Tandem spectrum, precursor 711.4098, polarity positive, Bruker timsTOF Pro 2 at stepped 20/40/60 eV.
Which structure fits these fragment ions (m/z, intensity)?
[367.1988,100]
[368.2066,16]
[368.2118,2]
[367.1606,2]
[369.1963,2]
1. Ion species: [2M+Na]+
2. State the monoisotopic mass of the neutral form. 344.2100
3. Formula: C20H28N2O3
4. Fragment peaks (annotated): 367.1988 C20H28N2NaO3+
